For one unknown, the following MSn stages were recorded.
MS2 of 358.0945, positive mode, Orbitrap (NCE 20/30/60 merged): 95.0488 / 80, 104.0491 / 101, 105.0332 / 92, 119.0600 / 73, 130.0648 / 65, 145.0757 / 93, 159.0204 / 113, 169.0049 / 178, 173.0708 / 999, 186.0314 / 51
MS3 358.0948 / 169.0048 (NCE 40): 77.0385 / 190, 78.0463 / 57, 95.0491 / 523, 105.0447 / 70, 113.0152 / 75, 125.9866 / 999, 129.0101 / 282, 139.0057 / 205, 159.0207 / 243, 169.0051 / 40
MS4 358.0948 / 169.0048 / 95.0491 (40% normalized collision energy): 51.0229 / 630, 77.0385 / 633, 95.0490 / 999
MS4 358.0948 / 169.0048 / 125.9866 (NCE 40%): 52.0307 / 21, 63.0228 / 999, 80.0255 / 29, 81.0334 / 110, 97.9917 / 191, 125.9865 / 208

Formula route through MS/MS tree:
C18H17ClN3O3+, minus C10H11N3O gives C8H6ClO2+, minus C2H3O gives C6H3ClO+
{"adduct": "[M+H]+", "formula": "C18H16ClN3O3", "smiles": "COc1cc(Cl)cc(C(=O)NCCc2nnc(-c3ccccc3)o2)c1"}
